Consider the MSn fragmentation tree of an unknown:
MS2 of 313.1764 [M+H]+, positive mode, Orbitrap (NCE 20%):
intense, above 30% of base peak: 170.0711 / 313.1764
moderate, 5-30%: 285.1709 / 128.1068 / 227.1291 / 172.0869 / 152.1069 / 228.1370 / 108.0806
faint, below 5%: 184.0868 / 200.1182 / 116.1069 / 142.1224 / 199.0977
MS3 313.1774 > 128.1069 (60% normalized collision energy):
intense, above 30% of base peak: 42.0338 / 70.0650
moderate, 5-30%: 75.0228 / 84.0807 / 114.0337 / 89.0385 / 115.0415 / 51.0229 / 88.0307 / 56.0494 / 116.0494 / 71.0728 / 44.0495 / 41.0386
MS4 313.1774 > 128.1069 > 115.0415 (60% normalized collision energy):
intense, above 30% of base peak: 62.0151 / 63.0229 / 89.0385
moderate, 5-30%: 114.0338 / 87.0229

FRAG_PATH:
C16H21N6O+ -(C9H7N5)-> C7H14NO+
Formula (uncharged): C16H20N6O
Enter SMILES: CC1CN(Cc2cn(-c3ccc4nc[nH]c4c3)nn2)CC(C)O1
